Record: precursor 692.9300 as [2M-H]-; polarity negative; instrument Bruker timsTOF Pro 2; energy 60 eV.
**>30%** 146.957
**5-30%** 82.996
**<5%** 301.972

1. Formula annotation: C12H10ClNO5S2
2. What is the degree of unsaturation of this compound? 8
3. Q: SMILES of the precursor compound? Cc1cc(Cl)cc(NS(=O)(=O)c2csc(C(=O)O)c2)c1O
